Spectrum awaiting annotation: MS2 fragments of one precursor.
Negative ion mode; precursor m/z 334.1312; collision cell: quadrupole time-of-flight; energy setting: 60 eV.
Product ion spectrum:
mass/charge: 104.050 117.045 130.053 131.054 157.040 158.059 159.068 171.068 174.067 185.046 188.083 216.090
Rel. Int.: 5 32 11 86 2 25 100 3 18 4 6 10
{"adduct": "[M-H]-", "precursor_ion": "C18H16N5O2-", "fragments": "216.090 C10H10N5O-, 185.046 C9H5N4O-, 159.068 C8H7N4-, 130.053 C8H6N2-, 117.045 C7H5N2-, 104.050 C7H6N-", "formula": "C18H17N5O2", "groups": "amide, benzene ring", "smiles": "C(C(=O)NCC(=O)Nc1ccc(-c2nnc[nH]2)cc1)c1ccccc1", "name": "2-phenyl-N-({[4-(4H-1,2,4-triazol-3-yl)phenyl]carbamoyl}methyl)acetamide"}
